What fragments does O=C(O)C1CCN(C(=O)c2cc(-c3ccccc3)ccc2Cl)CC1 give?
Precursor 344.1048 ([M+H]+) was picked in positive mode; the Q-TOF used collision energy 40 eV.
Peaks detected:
LARGE, 30-100%: [152.0624	215.0260]
MEDIUM, 5-30%: [187.0311]
